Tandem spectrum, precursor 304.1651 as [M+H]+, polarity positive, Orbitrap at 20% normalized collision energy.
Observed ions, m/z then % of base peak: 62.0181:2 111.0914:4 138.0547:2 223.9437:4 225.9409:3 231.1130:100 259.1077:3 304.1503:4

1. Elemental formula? C16H21N3O3
2. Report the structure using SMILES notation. C12CCOC1CC(C(=O)N(C)C)N2C(=O)c1cccc(C)n1
